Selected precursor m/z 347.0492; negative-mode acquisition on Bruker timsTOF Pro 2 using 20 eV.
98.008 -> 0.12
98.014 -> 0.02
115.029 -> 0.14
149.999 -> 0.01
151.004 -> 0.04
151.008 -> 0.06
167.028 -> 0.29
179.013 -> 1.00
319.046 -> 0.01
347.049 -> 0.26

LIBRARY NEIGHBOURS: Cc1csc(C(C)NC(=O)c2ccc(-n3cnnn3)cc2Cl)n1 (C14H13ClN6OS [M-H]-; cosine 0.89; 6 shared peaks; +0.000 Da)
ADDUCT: [M-H]-
FORMULA: C14H13ClN6OS
FRAGMENTS: 179.013 C7H4ClN4-, 167.028 C9H8ClO-, 98.008 C4H4NS-
SMILES: Cc1cnc(C(C)NC(=O)c2ccc(-n3cnnn3)cc2Cl)s1
